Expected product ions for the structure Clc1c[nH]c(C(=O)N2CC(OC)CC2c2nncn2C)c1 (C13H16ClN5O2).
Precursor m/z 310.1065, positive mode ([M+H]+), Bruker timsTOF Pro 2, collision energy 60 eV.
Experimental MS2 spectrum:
68.050:84
84.056:100
99.995:5
100.077:37
127.991:7
CCS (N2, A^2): 174.9
